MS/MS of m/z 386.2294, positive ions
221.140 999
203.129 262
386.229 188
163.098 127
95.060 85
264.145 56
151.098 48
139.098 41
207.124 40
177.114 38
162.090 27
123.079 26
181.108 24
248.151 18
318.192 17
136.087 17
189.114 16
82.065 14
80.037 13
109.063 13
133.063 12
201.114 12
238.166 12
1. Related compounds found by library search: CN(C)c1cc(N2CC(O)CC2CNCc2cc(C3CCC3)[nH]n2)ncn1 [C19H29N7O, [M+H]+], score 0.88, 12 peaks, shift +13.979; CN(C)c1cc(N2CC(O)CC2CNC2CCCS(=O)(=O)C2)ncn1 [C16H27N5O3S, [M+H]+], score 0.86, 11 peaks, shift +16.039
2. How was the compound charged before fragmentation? [M+H]+
3. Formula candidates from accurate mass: C19H35N3OS2 (-0.1 ppm), C16H31ClF3N5 (+0.3 ppm), C19H27N7O2 (-1.3 ppm), C27H28FN (+4.0 ppm); 27 CHNOPSFCl formulas within 5 ppm
4. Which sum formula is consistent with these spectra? C19H27N7O2
5. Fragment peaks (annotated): 264.145 C12H18N5O2+; 221.140 C11H17N4O+; 203.129 C11H15N4+; 163.098 C8H11N4+; 95.060 C5H7N2+
6. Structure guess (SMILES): N(CC1CC(O)CN1c1cc(N(C)C)ncn1)C(=O)C1CC(n2ccnc2)C1
7. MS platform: Orbitrap ID-X, MSn scans merged into one pseudo-MS2
8. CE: merged NCE 20/40/45/60
